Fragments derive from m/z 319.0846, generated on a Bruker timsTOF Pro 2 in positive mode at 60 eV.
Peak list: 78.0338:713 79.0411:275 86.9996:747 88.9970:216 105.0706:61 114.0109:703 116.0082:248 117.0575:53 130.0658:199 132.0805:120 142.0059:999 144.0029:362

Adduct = [M+H]+
Formula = C16H15ClN2O3
Smiles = Cn1cc(Cl)cc1C(=O)N1Cc2ccccc2CC1C(=O)O
Name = 2-(4-chloro-1-methyl-1H-pyrrole-2-carbonyl)-1,2,3,4-tetrahydroisoquinoline-3-carboxylic acid
